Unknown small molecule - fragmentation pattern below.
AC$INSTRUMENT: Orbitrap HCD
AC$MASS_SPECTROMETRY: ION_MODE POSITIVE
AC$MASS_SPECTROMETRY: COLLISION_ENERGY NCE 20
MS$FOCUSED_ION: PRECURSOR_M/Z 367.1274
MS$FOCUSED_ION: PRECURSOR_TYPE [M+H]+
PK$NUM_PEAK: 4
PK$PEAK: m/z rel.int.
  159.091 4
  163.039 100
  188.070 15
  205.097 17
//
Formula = C20H18N2O5
Smiles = O=C(C=Cc1ccc(O)c(O)c1)NC(Cc1c[nH]c2ccccc12)C(=O)O
Name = N-Caffeoyltryptophan
